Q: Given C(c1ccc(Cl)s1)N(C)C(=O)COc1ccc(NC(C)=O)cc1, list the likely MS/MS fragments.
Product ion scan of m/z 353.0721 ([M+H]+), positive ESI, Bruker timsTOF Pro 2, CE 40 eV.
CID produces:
mz,intensity
94.0658,5
122.0608,14
130.9726,100
164.0714,5
